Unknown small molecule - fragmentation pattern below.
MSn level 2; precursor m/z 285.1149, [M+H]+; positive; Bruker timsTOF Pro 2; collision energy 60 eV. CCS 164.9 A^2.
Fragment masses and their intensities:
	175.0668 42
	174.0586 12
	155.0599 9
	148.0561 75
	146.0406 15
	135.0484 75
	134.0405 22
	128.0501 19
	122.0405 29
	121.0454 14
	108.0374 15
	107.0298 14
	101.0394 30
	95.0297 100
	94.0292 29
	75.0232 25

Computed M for [M+H]+: 285.1149 - 1.0073 = 284.1076
Of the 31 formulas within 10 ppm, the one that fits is C15H13FN4O (+1.0 ppm, RDBE 11).
Consistent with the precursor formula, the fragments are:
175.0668 C10H8FN2+, loss of C5H6N2O
146.0406 C9H5FN+, loss of C6H9N3O
95.0297 C6H4F+, loss of C9H10N4O
94.0292 C5H4NO+, loss of C10H10FN3
75.0232 C6H3+, loss of C9H11FN4O
Substructures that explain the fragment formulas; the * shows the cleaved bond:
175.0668 *Cc1ccn(-c2ccc(F)cc2)n1
95.0297 *c1ccc(F)cc1
94.0292 *C(=O)c1ccc[nH]1
75.0232 *c1ccc(*)cc1
The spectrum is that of N-{[1-(4-fluorophenyl)-1H-pyrazol-3-yl]methyl}-1H-pyrrole-2-carboxamide, C15H13FN4O, SMILES O=C(NCc1ccn(-c2ccc(F)cc2)n1)c1ccc[nH]1.
